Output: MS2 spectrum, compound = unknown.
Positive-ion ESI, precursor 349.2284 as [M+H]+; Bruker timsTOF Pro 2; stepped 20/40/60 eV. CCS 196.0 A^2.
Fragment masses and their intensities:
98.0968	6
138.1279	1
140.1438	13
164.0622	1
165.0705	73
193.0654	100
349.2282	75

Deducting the [M+H]+ adduct from the precursor gives 349.2284 - 1.0073 = 348.2211 Da.
Candidate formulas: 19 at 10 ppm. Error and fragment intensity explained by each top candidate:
C15H30ClFN6 +1.9 ppm, 62%
C23H28N2O +2.8 ppm, 100%
C13H26F2N8O +3.9 ppm, 62%
C16H25FN8 +7.2 ppm, 11%
C23H28N2O accounts for the largest share of fragment intensity and is selected (+2.8 ppm, RDBE 11).
Given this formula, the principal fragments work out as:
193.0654 C14H9O+, loss of C9H20N2
165.0705 C13H9+, loss of C10H20N2O
140.1438 C9H18N+, loss of C14H11NO
98.0968 C6H12N+, loss of C17H17NO
Give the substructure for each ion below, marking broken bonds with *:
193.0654 *C(=O)c1ccc2c(c1)Cc1ccccc1-2
165.0705 *c1ccc2c(c1)Cc1ccccc1-2
140.1438 *C1CCN(CCCC)CC1
What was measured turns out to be c1cc2c(cc1C(=O)NC1CCN(CCCC)CC1)Cc1ccccc1-2, i.e. C23H28N2O.
